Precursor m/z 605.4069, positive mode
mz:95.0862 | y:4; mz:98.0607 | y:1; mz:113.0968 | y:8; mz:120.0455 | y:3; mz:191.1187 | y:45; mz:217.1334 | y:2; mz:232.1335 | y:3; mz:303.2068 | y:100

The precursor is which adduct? [2M+H]+. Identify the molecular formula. C18H26N2O2. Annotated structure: C1CC(C(C)Nc2cccc(C(=O)N3CCCC3)c2)CCO1. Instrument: Bruker timsTOF Pro 2. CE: stepped 20/40/60 eV. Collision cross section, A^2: 248.3.
